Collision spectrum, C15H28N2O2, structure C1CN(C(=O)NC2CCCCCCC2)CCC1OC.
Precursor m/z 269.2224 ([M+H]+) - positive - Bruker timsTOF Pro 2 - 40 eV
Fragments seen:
strong (>30%): 84.081
medium (5-30%): 69.070 116.108 142.087
weak (<5%): 67.055 70.066 82.066 110.061 114.056
Ion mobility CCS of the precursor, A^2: 170.1
